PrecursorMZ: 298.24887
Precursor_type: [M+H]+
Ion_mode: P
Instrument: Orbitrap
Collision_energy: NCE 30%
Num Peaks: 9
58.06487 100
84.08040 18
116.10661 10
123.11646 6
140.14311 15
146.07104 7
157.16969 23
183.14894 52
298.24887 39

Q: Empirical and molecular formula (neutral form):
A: C16H31N3O2
Q: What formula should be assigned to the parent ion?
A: C16H32N3O2+
Q: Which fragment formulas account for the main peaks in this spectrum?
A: 183.14894 C10H19N2O+, 157.16969 C9H21N2+, 140.14311 C9H18N+, 123.11646 C9H15+, 116.10661 C6H14NO+, 84.08040 C5H10N+, 58.06487 C3H8N+
Q: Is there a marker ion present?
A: 84.08040 = tetrahydropyridinium (piperidine type)
Q: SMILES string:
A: CC1(C)CC(NC(=O)NC2(C)CCCOC2)CC(C)(C)N1
